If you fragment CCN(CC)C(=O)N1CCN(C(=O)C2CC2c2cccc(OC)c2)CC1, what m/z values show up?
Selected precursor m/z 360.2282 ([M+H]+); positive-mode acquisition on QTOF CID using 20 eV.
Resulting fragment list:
72.045;0.08 [C3H6NO+]|100.076;1.00 [C5H10NO+]|175.076;0.06 [C11H11O2+]|186.161;0.08 [C9H20N3O+]|287.140;0.05 [C16H19N2O3+]|360.229;0.15 [C20H30N3O3+]
